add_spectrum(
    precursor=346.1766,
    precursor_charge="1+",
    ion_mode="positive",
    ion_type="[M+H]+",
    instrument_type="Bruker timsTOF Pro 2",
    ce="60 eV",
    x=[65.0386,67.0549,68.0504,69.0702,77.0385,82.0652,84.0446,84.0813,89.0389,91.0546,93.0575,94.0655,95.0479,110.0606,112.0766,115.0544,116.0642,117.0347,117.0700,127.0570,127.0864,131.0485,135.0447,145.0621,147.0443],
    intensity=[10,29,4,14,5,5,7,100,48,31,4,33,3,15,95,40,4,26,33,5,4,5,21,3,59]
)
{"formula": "C18H23N3O4", "smiles": "NC(=O)C1CCN(C(=O)NCC2(c3ccc4c(c3)OCO4)CC2)CC1"}
